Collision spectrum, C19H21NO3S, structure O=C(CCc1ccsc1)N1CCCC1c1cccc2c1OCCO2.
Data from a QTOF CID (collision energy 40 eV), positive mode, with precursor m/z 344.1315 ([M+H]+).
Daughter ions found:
strong (>30%): 70.0654 [C4H8N+] 189.0918 [C12H13O2+]
medium (5-30%): 97.0110 [C5H5S+] 111.0268 [C6H7S+] 117.0702 [C9H9+] 133.0653 [C9H9O+] 139.0217 [C7H7OS+] 145.0656 [C10H9O+] 149.0603 [C9H9O2+] 174.0686 [C11H10O2+]
weak (<5%): 115.0548 [C9H7+] 206.1180 [C12H16NO2+]
CCS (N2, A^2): 177.8
